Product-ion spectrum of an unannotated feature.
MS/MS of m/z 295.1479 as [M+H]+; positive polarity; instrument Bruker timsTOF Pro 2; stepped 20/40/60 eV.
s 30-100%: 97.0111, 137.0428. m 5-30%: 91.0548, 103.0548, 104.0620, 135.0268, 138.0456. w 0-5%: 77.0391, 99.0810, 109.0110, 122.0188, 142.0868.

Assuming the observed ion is [M+H]+, M is 295.1479 - 1.0073 = 294.1406 Da.
Exam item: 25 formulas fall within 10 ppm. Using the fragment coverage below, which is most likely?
C15H22N2O2S +1.4 ppm, 93%
C12H23FN2O3S -2.4 ppm, 21%
C13H27O3PS -4.2 ppm, 19%
C8H19FN8OS +6.7 ppm, 84%
C13H21F3N2S +9.8 ppm, 79%
C15H22N2O2S accounts for the largest share of fragment intensity and is selected (+1.4 ppm, RDBE 6).
Diagnostic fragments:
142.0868 C7H12NO2+, loss of C8H11NS
137.0428 C8H9S+, loss of C7H14N2O2
135.0268 C8H7S+, loss of C7H16N2O2
97.0111 C5H5S+, loss of C10H18N2O2
Candidate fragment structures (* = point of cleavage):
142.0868 *C(=O)N1CCCC(O)C1C
137.0428 *C(c1cccs1)C1CC1
135.0268 *C(c1cccs1)C1CC1
97.0111 *C(*)c1cccs1
Final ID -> C1CC1C(NC(=O)N1CCCC(O)C1C)c1cccs1 | C15H22N2O2S
Stereochemistry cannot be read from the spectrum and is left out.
